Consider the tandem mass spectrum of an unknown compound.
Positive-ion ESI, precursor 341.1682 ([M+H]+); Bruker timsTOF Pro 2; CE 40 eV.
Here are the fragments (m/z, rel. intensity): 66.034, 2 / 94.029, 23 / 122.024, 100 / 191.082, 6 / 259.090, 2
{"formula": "C17H22F2N2O3", "smiles": "c1c(C(=O)N2CCC(OC(F)F)C2)ccnc1OC1CCCCC1"}
